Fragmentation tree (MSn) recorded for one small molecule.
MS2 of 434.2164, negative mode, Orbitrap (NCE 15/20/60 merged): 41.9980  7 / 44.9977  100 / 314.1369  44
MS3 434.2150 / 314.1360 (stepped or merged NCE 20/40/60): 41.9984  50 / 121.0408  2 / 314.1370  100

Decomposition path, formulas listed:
C19H28N7O5-, minus C5H12O3 gives C14H16N7O2-
adduct	[M+HCOO]-
formula	C18H27N7O3
smiles	CC(NC(=O)OC(C)(C)C)C(=O)NCc1nnc2ccc(N3CCCC3)nn12
